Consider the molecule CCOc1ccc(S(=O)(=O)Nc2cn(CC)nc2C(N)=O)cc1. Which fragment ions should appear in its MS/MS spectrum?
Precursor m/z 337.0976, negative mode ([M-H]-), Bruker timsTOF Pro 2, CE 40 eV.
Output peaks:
{"productMz": [92.0261,108.0211,118.0292,121.0654,148.0765,155.9883,185.0273,337.0939], "intensity": [0.03,0.07,0.08,0.08,1.00,0.08,0.43,0.04]}
